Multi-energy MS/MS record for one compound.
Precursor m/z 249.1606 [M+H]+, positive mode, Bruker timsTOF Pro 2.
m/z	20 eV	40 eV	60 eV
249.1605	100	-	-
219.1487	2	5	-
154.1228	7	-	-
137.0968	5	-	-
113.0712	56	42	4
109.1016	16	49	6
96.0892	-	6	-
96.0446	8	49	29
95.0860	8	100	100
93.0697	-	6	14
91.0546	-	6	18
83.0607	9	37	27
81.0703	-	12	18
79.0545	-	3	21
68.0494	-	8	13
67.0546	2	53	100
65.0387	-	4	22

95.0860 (C7H11+) becomes the base peak at high energy, while 249.1605 (C14H21N2O2+) holds that role at low energy.
{"fragments": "113.0712 C5H9N2O+, 109.1016 C8H13+, 95.0860 C7H11+, 93.0697 C7H9+, 83.0607 C4H7N2+, 81.0703 C6H9+, 79.0545 C6H7+, 67.0546 C5H7+", "formula": "C14H20N2O2", "smiles": "C1CC(c2noc(CC3CC4CCC3C4)n2)CO1"}
